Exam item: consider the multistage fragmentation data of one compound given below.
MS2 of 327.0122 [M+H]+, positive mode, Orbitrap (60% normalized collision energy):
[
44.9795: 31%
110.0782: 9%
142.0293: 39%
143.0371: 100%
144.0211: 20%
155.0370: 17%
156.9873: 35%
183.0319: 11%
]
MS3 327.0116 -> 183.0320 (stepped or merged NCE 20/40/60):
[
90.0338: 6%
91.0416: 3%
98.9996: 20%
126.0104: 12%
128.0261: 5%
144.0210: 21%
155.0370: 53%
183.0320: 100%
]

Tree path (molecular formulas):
C14H13Cl2N2OS+ -(C6H5ClS)-> C8H8ClN2O+
Provide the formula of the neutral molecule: C14H12Cl2N2OS. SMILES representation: S(CC(=O)Nc1ccc(Cl)c(C)n1)c1ccc(Cl)cc1.
